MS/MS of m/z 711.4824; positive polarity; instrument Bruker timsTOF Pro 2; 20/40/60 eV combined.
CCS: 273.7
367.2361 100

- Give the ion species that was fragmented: [2M+Na]+
- Which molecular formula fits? C21H32N2O2
- Deduce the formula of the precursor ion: C42H64N4NaO4+
- Major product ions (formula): 367.2361 C21H32N2NaO2+
